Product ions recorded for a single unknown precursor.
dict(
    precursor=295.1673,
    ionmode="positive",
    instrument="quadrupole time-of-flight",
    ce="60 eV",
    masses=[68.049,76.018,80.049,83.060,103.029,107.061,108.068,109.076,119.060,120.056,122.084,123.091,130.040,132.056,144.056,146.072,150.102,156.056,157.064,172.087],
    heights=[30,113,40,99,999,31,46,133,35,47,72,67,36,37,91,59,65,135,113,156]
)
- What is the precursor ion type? [M+H]+
- Monoisotopic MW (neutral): 294.1593
- Ion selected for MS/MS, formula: C16H19N6+
- List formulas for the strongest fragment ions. 172.087 C10H10N3+, 157.064 C9H7N3+, 156.056 C9H6N3+, 144.056 C8H6N3+, 109.076 C6H9N2+, 103.029 C6H3N2+, 83.060 C4H7N2+, 76.018 C5H2N+
- Write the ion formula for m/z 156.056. C9H6N3+
- Which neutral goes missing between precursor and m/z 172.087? C6H9N3
- What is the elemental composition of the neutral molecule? C16H18N6
- Double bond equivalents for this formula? 11
- Identify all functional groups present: aniline nitrogen; nitrile; pyridine; piperazine; pyrimidine
- Which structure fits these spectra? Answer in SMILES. Cc1cc(N2CCN(c3cc(C#N)ccn3)CC2)nc(C)n1
